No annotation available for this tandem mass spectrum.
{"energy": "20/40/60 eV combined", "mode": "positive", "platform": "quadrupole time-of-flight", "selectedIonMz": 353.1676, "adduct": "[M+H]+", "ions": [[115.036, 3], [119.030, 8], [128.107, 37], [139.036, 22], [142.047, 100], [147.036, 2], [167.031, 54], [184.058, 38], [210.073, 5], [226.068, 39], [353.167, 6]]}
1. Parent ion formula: C18H23F2N2O3+
2. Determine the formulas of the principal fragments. 226.068 C11H10F2NO2+; 184.058 C9H8F2NO+; 167.031 C9H5F2O+; 142.047 C7H6F2N+; 128.107 C7H14NO+
3. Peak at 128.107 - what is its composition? C7H14NO+
4. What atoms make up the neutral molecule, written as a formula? C18H22F2N2O3
5. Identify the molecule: N-[1-(2,4-difluorophenyl)-3-{8-oxa-5-azaspiro[3.5]nonan-5-yl}-3-oxopropyl]acetamide
6. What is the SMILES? CC(=O)NC(CC(=O)N1CCOCC12CCC2)c1ccc(F)cc1F
